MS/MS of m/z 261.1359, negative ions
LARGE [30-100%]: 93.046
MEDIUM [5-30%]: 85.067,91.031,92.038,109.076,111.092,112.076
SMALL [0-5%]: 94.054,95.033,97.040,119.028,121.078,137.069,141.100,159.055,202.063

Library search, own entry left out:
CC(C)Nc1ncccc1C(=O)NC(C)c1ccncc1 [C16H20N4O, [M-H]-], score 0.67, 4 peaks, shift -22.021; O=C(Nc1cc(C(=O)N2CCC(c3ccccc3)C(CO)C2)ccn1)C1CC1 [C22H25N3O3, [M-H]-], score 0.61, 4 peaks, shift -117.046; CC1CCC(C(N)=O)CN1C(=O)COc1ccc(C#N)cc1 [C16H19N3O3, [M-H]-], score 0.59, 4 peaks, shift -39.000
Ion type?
[M-H]-
Formula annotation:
C13H18N4O2
Inferred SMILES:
CC(C)C1C(=O)NCCN1C(=O)Nc1ccncc1
Which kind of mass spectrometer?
Bruker timsTOF Pro 2
CE:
60 eV
CCS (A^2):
162.8
